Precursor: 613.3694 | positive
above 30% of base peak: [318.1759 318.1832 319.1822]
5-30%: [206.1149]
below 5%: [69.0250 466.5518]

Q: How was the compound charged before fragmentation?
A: [2M+Na]+
Q: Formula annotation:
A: C15H25N3O3
Q: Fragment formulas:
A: 206.1149 C10H17NNaO2+
Q: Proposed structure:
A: c1(C)onc(C)c1NC(=O)NC(C)(CO)C1CCCCC1
Q: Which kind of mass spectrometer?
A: Bruker timsTOF Pro 2
Q: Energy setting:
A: 20 eV
Q: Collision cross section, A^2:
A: 252.4
